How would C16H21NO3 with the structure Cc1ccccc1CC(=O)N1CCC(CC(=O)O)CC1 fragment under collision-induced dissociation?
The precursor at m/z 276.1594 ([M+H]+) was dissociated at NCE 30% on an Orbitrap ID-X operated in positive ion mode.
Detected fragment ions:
144.101 100 <C7H14NO2+>
126.091 47 <C7H12NO+>
105.069 39 <C8H9+>
276.160 30 <C16H22NO3+>
82.065 13 <C5H8N+>
